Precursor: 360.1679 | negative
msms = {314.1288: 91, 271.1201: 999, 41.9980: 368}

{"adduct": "[M-H]-", "neutral_mass": "361.1750", "candidate_formulas": "C9H25ClFN9O3 (-0.3 ppm), C17H23N5O4 (+0.5 ppm), C12H26F3N5O2S (-2.1 ppm), C11H29Cl2N7O2 (-2.2 ppm), C14H30ClF2N3OS (-4.0 ppm); 28 CHNOPSFCl formulas within 5 ppm", "formula": "C17H23N5O4", "precursor_ion": "C17H22N5O4-", "fragments": "271.1201 C14H15N4O2-; 41.9980 CNO-", "smiles": "C(=O)(c1cc(C)nc2c1c(=O)[nH]n2C)N1CCC(NC(=O)OCC)CC1", "instrument": "Orbitrap ID-X", "collision_energy": "NCE 30"}
